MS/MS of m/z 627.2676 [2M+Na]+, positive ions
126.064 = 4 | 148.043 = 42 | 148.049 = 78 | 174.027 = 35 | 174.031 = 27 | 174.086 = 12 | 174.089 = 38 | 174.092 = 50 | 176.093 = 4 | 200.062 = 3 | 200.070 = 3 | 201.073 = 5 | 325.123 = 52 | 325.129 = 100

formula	C15H18N4O3
smiles	Cn1ccnc(NC(=O)NC(CO)Cc2ccccc2)c1=O
instrument	Bruker timsTOF Pro 2
collision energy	40 eV
ccs	250.6
